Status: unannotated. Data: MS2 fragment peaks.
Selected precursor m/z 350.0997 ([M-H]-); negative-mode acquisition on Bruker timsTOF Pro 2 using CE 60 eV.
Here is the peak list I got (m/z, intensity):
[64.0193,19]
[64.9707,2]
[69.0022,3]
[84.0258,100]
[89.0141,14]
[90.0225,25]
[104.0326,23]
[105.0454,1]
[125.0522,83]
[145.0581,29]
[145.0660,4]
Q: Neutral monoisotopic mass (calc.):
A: 351.1064
Q: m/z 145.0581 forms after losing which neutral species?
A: C7H11NO4S
Q: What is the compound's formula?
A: C13H19F2N3O4S
Q: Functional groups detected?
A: carboxylic acid, sulfonamide, piperidine, pyrazole
Q: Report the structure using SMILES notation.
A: Cc1nn(C)c(S(=O)(=O)N2CCCC(C)C2C(=O)O)c1C(F)F
